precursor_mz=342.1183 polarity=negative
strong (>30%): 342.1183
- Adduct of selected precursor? [M-H]-
- Monoisotopic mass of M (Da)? 343.1256
- Formula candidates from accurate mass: C14H16F3N5O2 (-0.1 ppm), C16H22FNO4S (+0.6 ppm), C10H22ClN5O6 (-0.8 ppm), C10H18N9O3P (-4.2 ppm); 31 CHNOPSFCl formulas within 5 ppm
- Formula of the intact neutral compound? C14H16F3N5O2
- MS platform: Orbitrap ID-X
- Which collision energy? NCE 20%
